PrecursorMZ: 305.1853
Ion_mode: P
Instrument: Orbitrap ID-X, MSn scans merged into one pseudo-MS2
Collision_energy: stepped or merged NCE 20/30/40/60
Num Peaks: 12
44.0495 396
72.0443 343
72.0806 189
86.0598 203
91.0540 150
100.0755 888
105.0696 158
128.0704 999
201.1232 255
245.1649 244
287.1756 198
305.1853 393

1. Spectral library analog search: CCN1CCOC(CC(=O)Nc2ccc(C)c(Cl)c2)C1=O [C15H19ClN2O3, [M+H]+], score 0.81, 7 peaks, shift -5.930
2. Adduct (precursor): [M+H]+
3. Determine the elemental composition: C17H24N2O3
4. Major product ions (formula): 128.0704 C6H10NO2+; 100.0755 C5H10NO+; 44.0495 C2H6N+
5. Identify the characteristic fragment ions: 100.0755 = methylene-morpholinium, 91.0540 = benzyl/tropylium
6. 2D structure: CCN1CCOC(CC(=O)Nc2ccc(C(C)C)cc2)C1=O
